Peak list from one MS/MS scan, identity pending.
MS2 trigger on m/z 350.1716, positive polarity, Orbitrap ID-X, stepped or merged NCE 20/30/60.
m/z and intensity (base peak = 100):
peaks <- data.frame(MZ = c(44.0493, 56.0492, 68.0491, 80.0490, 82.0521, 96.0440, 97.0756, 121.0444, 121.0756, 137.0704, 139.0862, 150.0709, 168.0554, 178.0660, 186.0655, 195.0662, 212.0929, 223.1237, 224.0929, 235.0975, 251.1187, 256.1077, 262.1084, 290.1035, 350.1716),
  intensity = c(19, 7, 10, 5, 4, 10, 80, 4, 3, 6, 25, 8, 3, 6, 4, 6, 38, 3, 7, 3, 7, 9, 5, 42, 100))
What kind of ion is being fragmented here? [M+H]+. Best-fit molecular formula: C18H19N7O. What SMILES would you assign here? O=C1CC2(CN(c3ncnc4c3cnn4-c3ccccc3)C2)NCCN1.
